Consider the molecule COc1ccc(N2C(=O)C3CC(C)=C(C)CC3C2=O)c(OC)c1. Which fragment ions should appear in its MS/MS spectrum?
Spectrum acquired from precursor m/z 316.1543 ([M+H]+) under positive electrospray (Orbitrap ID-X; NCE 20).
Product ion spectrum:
abundant (> 30 %): 109.1011 154.0861 316.1540 | less abundant (5–30 %): 107.0855 152.0706 180.0654 288.1593 | low abundance (≤ 5 %): 135.0802 164.1072
